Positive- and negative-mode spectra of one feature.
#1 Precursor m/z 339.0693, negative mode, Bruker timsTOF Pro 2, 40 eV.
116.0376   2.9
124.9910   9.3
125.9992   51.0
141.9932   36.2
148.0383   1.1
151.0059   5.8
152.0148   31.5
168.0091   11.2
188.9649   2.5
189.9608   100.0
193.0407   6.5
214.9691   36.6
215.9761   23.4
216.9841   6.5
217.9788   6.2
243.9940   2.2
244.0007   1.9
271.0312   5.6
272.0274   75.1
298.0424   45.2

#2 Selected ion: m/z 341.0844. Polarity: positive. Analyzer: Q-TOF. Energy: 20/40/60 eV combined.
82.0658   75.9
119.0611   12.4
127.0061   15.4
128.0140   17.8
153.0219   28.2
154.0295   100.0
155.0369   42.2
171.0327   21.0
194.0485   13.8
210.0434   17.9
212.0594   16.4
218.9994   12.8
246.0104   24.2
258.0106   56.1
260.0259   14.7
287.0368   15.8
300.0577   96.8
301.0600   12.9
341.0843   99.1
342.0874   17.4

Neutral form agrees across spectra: 340.0766 from 339.0693 as [M-H]-; 340.0771 from 341.0844 as [M+H]+.
FORMULA	C14H17ClN4O2S
FRAGMENTS	from the [M-H]- precursor, 298.0424 C12H13ClN3O2S-, 272.0274 C10H11ClN3O2S-, 214.9691 C7H4ClN2O2S-, 189.9608 C5H3ClN2O2S-, 125.9992 C5H3ClN2-
SMILES	CC(CC#N)NS(=O)(=O)c1cnc(N2CC=CCC2)c(Cl)c1
